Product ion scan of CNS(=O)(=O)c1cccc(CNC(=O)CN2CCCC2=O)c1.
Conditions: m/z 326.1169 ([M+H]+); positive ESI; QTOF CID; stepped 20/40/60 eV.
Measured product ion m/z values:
strong (>30%): 98.060 [C5H8NO+] 126.056 [C6H8NO2+]
medium (5-30%): 70.066 [C4H8N+] 91.054 [C7H7+]
weak (<5%): 69.034 [C4H5O+] 326.117 [C14H20N3O4S+]
